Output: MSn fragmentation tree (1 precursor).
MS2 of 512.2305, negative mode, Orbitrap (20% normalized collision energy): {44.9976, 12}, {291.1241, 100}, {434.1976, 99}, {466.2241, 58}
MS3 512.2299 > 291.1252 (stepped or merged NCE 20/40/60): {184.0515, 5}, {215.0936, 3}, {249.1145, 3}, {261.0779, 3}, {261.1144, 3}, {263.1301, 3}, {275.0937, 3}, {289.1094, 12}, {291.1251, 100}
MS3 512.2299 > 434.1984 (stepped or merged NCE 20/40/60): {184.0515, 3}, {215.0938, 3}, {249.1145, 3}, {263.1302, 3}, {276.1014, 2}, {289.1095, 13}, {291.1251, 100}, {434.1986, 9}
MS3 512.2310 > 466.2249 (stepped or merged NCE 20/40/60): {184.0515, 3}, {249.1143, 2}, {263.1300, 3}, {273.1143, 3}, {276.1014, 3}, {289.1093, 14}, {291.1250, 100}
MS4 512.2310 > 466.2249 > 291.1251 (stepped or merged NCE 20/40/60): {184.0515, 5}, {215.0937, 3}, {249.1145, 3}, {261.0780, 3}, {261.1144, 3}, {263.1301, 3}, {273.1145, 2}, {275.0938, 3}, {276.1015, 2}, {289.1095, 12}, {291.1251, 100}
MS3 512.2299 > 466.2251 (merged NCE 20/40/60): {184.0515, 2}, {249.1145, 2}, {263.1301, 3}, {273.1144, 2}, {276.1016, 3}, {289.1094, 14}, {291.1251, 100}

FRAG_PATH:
C29H30N5O4- -(C12H15NO3)-> C17H15N4O-
C29H30N5O4- -(C2H6O3)-> C27H24N5O-
C29H30N5O4- -(CH2O2)-> C28H28N5O2- -(C11H13NO)-> C17H15N4O-
Question: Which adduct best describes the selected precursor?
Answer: [M+HCOO]-
Question: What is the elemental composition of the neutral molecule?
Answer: C28H29N5O2
Question: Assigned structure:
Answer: COc1nc2c(c(C)nn2-c2ccccc2)c(C)c1CCC(=O)NCCc1c[nH]c2ccccc12
Question: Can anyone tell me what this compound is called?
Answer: N-[2-(1H-INDOL-3-YL)ETHYL]-3-{6-METHOXY-3,4-DIMETHYL-1-PHENYL-1H-PYRAZOLO[3,4-B]PYRIDIN-5-YL}PROPANAMIDE
